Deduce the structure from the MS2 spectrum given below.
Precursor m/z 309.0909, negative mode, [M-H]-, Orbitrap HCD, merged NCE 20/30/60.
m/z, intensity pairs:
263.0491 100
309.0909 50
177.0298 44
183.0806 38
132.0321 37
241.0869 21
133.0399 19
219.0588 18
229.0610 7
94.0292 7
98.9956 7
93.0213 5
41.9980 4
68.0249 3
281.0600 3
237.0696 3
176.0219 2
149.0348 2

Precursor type [M-H]-; M(neutral) = 309.0909 + 1.0073 = 310.0982 Da.
Accurate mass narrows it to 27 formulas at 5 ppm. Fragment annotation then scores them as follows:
C8H19N6O3PS +1.5 ppm, 85%
C14H18N2O4S -1.8 ppm, 93%
C12H12F2N6O2 -2.6 ppm, 69%
C13H16FN4O2P -4.2 ppm, 69%
Given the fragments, C14H18N2O4S is the most plausible formula (-1.8 ppm; RDBE 7).
Fragment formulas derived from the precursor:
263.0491 C12H11N2O3S-, loss of ethanol (C2H6O)
219.0588 C11H11N2OS-, loss of C3H6O3
177.0298 C8H5N2O3-, loss of C6H12OS
133.0399 C7H5N2O-, loss of C7H12O3S
132.0321 C7H4N2O-, loss of C7H13O3S
Rough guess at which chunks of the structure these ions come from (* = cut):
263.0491 *C(=O)CNC(=O)c1ccnc(OC2CCSC2)c1
133.0399 *CNC(=O)c1ccnc(*)c1
132.0321 *CNC(=O)c1ccnc(*)c1
Output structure CCOC(=O)CNC(=O)c1ccnc(OC2CCSC2)c1, formula C14H18N2O4S.
Alternative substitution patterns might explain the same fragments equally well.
